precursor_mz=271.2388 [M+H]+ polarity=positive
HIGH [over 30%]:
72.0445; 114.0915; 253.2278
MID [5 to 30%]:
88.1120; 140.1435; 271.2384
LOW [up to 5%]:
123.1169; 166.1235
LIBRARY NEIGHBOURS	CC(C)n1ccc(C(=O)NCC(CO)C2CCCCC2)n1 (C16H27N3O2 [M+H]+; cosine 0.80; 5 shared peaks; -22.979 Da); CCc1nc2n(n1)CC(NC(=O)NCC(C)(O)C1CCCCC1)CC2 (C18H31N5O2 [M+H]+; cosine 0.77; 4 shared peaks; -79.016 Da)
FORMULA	C15H30N2O2
RDBE	2
SMILES	CCN(C(=O)NCCCC1CCCCC1O)C(C)C
NAME	3-ethyl-1-[3-(2-hydroxycyclohexyl)propyl]-3-(propan-2-yl)urea
INSTRUMENT	Bruker timsTOF Pro 2
COLLISION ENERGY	20 eV
CCS	169.5
